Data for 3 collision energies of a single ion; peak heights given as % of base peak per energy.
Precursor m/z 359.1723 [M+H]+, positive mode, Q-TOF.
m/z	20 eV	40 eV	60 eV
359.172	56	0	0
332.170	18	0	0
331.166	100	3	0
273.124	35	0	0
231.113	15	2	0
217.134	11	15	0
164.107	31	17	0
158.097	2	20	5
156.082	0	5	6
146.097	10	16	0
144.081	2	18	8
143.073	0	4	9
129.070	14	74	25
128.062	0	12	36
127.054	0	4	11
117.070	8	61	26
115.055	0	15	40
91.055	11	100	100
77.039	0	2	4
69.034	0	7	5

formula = C18H22N4O4
smiles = COC1COCC1n1cc(C(=O)N2CC(CO)(c3ccccc3)C2)nn1
